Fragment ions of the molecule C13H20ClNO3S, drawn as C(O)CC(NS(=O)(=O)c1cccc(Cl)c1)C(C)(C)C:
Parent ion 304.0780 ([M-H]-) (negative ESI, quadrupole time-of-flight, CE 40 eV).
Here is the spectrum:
111.0012, 24
126.0119, 5
126.9962, 5
174.9625, 100
189.9735, 24
304.0777, 8
CCS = 166.3
